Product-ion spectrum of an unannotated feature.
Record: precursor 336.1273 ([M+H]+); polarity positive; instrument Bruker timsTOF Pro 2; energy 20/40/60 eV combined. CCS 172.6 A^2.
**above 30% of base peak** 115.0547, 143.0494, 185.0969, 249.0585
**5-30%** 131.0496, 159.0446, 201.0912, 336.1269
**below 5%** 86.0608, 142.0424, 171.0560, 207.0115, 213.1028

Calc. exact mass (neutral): 335.1191. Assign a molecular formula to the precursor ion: C17H22NO4S+. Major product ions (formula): 249.0585 C13H13O3S+, 185.0969 C13H13O+, 143.0494 C10H7O+, 142.0424 C10H6O+, 115.0547 C9H7+. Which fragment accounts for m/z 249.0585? C13H13O3S+. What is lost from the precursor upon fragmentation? C4H9NO (morpholine) to 249.0585. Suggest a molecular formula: C17H21NO4S. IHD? 8. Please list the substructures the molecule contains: sulfonamide, benzene ring, morpholine. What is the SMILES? CCCOc1ccc2cc(S(=O)(=O)N3CCOCC3)ccc2c1.
